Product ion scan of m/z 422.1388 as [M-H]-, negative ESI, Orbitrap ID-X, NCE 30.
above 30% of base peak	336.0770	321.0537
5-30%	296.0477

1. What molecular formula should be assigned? C22H22ClN5O2
2. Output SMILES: C1(c2ccc(Cl)cc2)=NC(CC(=O)NCC)c2nnc(C)n2-c2ccc(OC)cc21
